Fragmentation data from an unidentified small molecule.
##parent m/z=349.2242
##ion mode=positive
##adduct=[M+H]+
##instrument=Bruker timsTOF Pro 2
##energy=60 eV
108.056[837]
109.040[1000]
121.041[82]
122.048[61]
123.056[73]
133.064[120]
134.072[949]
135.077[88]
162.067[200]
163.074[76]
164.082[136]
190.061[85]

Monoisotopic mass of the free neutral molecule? 348.2161. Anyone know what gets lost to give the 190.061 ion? C9H21NO. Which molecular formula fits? C18H28N4O3. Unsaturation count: 7. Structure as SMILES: CCC(O)(CC)C(C)(C)CNC(=O)c1oc(-c2cnn(C)c2)nc1C.
